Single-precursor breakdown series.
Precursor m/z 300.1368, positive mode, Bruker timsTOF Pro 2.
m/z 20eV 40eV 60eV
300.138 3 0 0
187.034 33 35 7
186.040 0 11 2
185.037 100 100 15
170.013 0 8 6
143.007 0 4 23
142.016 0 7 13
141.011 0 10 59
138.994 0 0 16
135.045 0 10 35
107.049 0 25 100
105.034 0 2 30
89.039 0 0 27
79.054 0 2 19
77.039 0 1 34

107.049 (C7H7O+) becomes the base peak at high energy, while 185.037 (C9H10ClO2+) holds that role at low energy.
Q: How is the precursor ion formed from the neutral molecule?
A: [M+H]+
Q: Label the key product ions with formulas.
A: 185.037 C9H10ClO2+; 141.011 C7H6ClO+; 138.994 C7H4ClO+; 135.045 C8H7O2+; 107.049 C7H7O+; 105.034 C7H5O+; 89.039 C7H5+; 79.054 C6H7+
Q: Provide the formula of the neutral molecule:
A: C15H22ClNO3
Q: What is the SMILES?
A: COc1ccc(CNC2CCC(O)CC2)c(Cl)c1OC
